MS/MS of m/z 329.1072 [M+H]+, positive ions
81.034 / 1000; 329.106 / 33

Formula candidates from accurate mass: C16H16N4O2S (+1.6 ppm), C12H21FO7S (+2.2 ppm), C10H16ClF3N6O (-8.2 ppm), C9H21N4O5PS (+8.8 ppm), C12H18F2O8 (+9.0 ppm); 72 CHNOPSFCl formulas within 10 ppm
Empirical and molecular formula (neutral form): C16H16N4O2S
Major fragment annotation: 81.034 C5H5O+
Can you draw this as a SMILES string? CC(CCC#N)Sc1nnc(-c2ccco2)n1Cc1ccco1
Which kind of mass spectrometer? Bruker timsTOF Pro 2
Energy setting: 20 eV
CCS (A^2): 170.5
